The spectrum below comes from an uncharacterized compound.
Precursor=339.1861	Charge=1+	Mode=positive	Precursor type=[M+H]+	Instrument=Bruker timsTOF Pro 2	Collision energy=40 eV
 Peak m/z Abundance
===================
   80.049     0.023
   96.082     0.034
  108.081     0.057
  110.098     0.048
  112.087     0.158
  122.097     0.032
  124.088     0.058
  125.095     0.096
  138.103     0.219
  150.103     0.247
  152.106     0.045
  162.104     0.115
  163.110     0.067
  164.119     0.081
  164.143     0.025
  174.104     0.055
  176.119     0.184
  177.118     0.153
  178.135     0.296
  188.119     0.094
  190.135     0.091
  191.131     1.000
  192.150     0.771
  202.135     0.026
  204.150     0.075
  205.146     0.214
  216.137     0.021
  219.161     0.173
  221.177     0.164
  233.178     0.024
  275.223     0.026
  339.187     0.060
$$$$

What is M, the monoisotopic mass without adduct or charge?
338.1776
Molecular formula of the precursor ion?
C16H27N4O2S+
Which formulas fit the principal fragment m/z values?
192.150 C11H18N3+, 191.131 C10H15N4+, 178.135 C10H16N3+, 150.103 C8H12N3+, 138.103 C7H12N3+
What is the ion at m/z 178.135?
C10H16N3+
Going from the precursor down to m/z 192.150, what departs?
C5H9NO2S
Molecular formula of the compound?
C16H26N4O2S
Rings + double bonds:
6
Anyone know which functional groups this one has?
sulfonamide; pyrrolidine
What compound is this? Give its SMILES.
C=CCCS(=O)(=O)N1CC(c2nc(C(C)C)n[nH]2)C(C2CC2)C1
